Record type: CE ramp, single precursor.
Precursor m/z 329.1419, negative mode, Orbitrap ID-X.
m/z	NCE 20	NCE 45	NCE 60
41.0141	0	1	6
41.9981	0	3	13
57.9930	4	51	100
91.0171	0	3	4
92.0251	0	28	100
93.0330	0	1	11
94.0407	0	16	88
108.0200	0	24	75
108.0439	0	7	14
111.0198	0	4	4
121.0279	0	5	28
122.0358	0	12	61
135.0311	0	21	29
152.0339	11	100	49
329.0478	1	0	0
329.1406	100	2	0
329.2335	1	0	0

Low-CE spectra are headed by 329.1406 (C17H18FN4O2-); high-CE spectra are headed by 92.0251 (C4H2N3-).
Precursor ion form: [M-H]-. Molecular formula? C17H19FN4O2. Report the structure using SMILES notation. O=C(NO)c1cnc(NC2(c3cccc(F)c3)CCCCC2)nc1.
